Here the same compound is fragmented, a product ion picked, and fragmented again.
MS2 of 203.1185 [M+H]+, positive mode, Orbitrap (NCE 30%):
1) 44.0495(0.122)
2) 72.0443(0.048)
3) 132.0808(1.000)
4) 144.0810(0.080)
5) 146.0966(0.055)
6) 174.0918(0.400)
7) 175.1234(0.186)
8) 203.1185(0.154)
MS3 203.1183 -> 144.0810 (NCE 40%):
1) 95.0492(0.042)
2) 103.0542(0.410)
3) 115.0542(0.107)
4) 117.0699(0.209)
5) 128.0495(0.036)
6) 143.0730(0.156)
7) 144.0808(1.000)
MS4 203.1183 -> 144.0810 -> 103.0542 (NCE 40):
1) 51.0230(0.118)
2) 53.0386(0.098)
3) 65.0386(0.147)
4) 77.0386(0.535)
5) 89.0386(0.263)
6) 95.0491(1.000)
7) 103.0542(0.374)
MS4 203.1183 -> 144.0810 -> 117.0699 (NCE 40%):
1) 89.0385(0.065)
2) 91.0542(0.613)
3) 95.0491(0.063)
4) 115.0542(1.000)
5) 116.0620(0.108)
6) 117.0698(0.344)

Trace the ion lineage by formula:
C12H15N2O+ -(C2H5NO)-> C10H10N+ -(C2H3N)-> C8H7+
C12H15N2O+ -(C2H5NO)-> C10H10N+ -(CHN)-> C9H9+
Which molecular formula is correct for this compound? C12H14N2O. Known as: L-Praziquanamine. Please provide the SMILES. O=C1CNCC2c3ccccc3CCN12.
